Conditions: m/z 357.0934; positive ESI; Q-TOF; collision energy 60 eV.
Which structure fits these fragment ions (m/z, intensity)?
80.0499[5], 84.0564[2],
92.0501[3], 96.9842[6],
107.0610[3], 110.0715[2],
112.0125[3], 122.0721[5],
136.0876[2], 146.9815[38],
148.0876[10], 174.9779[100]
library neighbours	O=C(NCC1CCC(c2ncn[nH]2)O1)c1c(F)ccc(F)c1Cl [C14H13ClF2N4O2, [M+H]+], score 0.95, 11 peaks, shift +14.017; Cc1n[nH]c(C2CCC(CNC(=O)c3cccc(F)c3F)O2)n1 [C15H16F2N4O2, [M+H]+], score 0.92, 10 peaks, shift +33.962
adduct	[M+H]+
formula	C15H15ClF2N4O2
fragments	146.9815 C6H2ClF2+; 80.0499 C5H6N+
smiles	Cc1n[nH]c(C2CCC(CNC(=O)c3ccc(F)c(Cl)c3F)O2)n1
name	3-chloro-2,4-difluoro-N-{[(2R,5S)-5-(3-methyl-1H-1,2,4-triazol-5-yl)oxolan-2-yl]methyl}benzamide
